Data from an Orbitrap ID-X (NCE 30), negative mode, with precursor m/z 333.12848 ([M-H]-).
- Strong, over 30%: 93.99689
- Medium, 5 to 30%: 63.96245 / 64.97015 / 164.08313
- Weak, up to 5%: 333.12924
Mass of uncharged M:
334.1351
Precursor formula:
C17H21N2O3S-
Identify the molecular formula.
C17H22N2O3S
Which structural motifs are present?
amide, sulfonamide, benzene ring, piperidine
SMILES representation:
CNS(=O)(=O)C1CCN(C(=O)c2ccc3c(c2)CCC=C3)CC1
